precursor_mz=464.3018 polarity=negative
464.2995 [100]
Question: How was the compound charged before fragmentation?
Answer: [M-H]-
Question: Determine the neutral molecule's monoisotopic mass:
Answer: 465.3090
Question: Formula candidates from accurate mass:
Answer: C26H43NO6 (+0.1 ppm), C19H40F5N5O2 (-2.5 ppm), C21H45Cl2N7 (-4.9 ppm); 22 CHNOPSFCl formulas within 5 ppm
Question: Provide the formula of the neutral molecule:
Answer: C26H43NO6
Question: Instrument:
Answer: Orbitrap ID-X
Question: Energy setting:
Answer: 20% (normalized)
